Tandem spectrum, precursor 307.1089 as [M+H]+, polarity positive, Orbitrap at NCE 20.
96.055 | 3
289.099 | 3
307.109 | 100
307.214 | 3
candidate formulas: C15H15FN2O4 (+0.1 ppm), C7H17ClF2N6O3 (-0.8 ppm), C12H19ClF4O2 (+2.1 ppm), C9H16FN6O3P (+3.5 ppm), C18H14N2O3 (+3.9 ppm); 25 CHNOPSFCl formulas within 5 ppm
formula: C15H15FN2O4
groups: carboxylic acid, aniline nitrogen, benzene ring, pyridine, morpholine, aryl fluoride
smiles: Cn1cc(C(=O)O)c(=O)c2cc(F)c(N3CCOCC3)cc21
